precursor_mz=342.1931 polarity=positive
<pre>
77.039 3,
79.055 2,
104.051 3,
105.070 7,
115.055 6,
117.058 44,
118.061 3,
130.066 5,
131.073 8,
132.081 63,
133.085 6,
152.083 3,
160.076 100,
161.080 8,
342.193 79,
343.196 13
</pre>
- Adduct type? [M+H]+
- Exact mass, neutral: 341.1852
- Which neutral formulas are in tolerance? C15H32FNO2S2 (-0.1 ppm), C18H23N5O2 (+1.9 ppm), C15H29F2NO3S (+6.5 ppm); 33 CHNOPSFCl formulas within 10 ppm
- What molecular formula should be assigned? C18H23N5O2
- Fragmentation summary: 160.076 C10H10NO+, 132.081 C9H10N+, 131.073 C9H9N+, 130.066 C9H8N+, 117.058 C8H7N+, 115.055 C9H7+, 104.051 C7H6N+
- Notes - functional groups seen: amide; pyridine
- Propose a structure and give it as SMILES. Cc1nc(C2CC2)ccc1C(=O)N(C)CC1OCCC1c1ncn[nH]1
- Instrument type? Bruker timsTOF Pro 2
- CE: stepped 20/40/60 eV
- Collision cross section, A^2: 181.5
